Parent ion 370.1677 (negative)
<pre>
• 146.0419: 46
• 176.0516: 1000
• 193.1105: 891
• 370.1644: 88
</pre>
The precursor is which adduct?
[M-H]-
Suggest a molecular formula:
C19H22FN5O2
Annotation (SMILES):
COc1ccnc(N2CCN(C(=O)NC3CC3c3ccc(F)cc3)CC2)n1
Which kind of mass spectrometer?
Bruker timsTOF Pro 2
Energy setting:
20 eV
CCS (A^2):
193.9
